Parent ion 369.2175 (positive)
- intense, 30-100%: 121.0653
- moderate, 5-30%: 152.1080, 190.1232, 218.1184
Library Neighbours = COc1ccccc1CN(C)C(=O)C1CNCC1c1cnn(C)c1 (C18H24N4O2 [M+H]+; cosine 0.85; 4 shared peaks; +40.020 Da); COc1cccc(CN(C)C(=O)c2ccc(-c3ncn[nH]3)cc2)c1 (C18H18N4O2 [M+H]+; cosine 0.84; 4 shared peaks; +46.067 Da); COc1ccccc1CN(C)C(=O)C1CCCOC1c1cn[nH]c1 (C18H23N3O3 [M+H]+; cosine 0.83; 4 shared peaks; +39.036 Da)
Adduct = [M+H]+
Candidate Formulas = C22H28N2O3 (+0.6 ppm), C17H37ClN2S2 (+4.2 ppm), C15H33FN4OS2 (+6.1 ppm), C19H32N2O3S (-8.5 ppm); 46 CHNOPSFCl formulas within 10 ppm
Formula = C22H28N2O3
Smiles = COc1ccc(CN(C)C(=O)C(NC(=O)c2cccc(C)c2)C(C)C)cc1
Instrument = Bruker timsTOF Pro 2
Collision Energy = 20 eV
Ccs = 187.5
